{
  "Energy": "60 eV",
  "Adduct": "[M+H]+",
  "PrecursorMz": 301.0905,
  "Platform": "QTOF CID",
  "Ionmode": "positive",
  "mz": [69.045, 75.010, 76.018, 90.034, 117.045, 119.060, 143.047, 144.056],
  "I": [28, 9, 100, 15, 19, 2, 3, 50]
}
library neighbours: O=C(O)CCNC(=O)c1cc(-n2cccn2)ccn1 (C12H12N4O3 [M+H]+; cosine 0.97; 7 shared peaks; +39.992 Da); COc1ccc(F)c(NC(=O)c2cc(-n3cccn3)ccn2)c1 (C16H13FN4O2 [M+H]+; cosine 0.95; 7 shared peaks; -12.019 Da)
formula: C15H10F2N4O
fragments: 144.056 C8H6N3+, 76.018 C5H2N+, 69.045 C3H5N2+
groups: amide, benzene ring, pyridine, pyrazole, aryl fluoride
smiles: O=C(Nc1ccc(F)cc1F)c1cc(-n2cccn2)ccn1
